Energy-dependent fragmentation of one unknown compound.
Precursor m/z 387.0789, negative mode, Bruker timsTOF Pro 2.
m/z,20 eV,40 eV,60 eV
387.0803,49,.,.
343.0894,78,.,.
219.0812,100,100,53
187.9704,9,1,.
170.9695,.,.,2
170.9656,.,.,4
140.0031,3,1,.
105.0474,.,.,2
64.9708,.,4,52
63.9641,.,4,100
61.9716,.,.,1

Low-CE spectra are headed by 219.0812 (C8H15N2O3S-); high-CE spectra are headed by 63.9641 (O2S-).
1. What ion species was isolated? [M-H]-
2. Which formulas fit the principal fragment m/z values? 343.0894 C15H20ClN2O3S-; 219.0812 C8H15N2O3S-; 64.9708 HO2S-; 63.9641 O2S-
3. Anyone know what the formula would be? C16H21ClN2O5S
4. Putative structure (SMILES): Cc1c(C(=O)O)cc(Cl)cc1S(=O)(=O)N1CCC2OCCN(C)C2C1
